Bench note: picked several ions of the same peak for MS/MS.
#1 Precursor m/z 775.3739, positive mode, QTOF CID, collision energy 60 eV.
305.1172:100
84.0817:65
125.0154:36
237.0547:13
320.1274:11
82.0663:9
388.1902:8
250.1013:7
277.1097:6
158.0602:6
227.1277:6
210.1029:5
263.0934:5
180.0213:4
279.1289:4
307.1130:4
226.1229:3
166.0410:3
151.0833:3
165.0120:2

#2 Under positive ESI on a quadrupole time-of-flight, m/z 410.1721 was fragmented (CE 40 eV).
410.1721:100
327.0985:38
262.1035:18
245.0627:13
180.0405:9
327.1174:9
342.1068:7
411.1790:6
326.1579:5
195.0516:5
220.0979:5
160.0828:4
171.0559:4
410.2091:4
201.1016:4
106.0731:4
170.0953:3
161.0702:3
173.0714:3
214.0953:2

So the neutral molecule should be 387.1833 from 775.3739 as [2M+H]+; 387.1829 from 410.1721 as [M+Na]+.
1. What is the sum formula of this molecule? C20H26ClN5O
2. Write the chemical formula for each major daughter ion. from the [M+Na]+ precursor, 342.1068 C15H18ClN5NaO+, 327.0985 C15H17ClN4NaO+, 180.0405 C10H7NNaO+, 170.0953 C12H12N+, 160.0828 C7H11N3Na+
3. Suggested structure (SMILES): O=C(c1cn(C2CCNCC2)nn1)N(Cc1ccccc1Cl)C1CCCC1
